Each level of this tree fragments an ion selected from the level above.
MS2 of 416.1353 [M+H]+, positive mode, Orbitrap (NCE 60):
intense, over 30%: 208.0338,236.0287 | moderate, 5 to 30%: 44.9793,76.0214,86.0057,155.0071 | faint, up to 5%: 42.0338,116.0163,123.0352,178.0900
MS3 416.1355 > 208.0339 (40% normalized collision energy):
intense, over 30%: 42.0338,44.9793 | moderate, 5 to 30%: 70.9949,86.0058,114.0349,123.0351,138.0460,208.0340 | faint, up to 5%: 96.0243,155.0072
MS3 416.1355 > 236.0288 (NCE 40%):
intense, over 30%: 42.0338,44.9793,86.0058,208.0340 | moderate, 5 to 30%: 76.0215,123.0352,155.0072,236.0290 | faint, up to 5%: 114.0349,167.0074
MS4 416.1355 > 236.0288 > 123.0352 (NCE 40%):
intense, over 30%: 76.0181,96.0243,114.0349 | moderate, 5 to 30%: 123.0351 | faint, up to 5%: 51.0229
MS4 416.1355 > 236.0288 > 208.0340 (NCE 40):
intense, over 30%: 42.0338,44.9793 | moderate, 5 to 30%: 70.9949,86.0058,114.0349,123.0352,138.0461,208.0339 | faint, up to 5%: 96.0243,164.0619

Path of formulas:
C20H20F2N5OS+ -(C11H13FN2O)-> C9H7FN3S+
C20H20F2N5OS+ -(C10H13FN2)-> C10H7FN3OS+ -(CO)-> C9H7FN3S+
Neutral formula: C20H19F2N5OS. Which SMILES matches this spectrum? Cc1nc(Nc2ccc(F)cn2)sc1C(=O)N1CCN(c2ccc(F)cc2)CC1. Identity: 5-FLUORO-N-{5-[4-(4-FLUOROPHENYL)PIPERAZINE-1-CARBONYL]-4-METHYL-1,3-THIAZOL-2-YL}PYRIDIN-2-AMINE.
